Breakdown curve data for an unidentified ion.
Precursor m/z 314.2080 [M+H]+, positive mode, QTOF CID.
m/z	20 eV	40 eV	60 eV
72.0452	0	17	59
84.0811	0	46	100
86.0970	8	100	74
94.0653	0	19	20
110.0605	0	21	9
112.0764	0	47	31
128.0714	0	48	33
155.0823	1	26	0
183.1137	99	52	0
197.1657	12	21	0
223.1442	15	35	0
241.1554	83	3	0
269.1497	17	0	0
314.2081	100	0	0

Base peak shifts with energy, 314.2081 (C15H28N3O4+) first, then 84.0811 (C5H10N+) at the top of the ramp.
Peak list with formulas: 269.1497 C13H21N2O4+, 241.1554 C12H21N2O3+, 223.1442 C12H19N2O2+, 197.1657 C11H21N2O+, 183.1137 C9H15N2O2+, 155.0823 C7H11N2O2+, 128.0714 C6H10NO2+, 112.0764 C6H10NO+. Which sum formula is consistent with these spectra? C15H27N3O4. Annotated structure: CN(C)C(=O)N1CCCC(C(=O)NC(C(=O)O)C(C)(C)C)C1.
